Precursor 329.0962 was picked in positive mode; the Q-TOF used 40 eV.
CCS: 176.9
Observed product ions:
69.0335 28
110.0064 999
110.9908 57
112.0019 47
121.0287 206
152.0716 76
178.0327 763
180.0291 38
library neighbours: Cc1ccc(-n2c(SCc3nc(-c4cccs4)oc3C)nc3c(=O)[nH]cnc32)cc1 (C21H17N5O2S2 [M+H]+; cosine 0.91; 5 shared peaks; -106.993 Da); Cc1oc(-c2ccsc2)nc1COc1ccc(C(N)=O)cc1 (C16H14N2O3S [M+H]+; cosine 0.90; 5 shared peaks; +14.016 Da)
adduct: [M+H]+
neutral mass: 328.0882
candidate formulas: C17H16N2O3S (+2.3 ppm), C12H23Cl2N2O2P (+4.6 ppm), C14H17F5OS (-9.5 ppm); 79 CHNOPSFCl formulas within 10 ppm
formula: C17H16N2O3S
fragments: 178.0327 C9H8NOS+; 152.0716 C8H10NO2+; 121.0287 C7H5O2+
smiles: CNC(=O)c1ccc(OCc2nc(-c3cccs3)oc2C)cc1
name: N-methyl-4-{[5-methyl-2-(thiophen-2-yl)-1,3-oxazol-4-yl]methoxy}benzamide
